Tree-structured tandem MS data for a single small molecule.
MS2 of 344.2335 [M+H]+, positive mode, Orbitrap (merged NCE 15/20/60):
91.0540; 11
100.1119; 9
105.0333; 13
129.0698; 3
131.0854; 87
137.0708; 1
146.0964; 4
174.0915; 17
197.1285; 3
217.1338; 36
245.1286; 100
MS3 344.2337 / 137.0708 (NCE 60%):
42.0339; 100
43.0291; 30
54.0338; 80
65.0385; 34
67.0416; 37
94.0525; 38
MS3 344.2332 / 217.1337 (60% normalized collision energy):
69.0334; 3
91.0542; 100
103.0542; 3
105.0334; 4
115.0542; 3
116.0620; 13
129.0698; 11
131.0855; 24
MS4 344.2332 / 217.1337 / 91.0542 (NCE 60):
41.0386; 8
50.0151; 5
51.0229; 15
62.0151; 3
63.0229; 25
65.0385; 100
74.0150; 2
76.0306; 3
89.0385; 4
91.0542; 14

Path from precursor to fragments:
C20H30N3O2+, minus C13H21NO gives C7H9N2O+
C20H30N3O2+, minus C7H13NO gives C13H17N2O+, minus C6H10N2O gives C7H7+
Best-fit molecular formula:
C20H29N3O2
Connectivity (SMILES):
CC(NC(=O)N1CCCC1c1ccccc1)C(=O)N1CCCCC1C
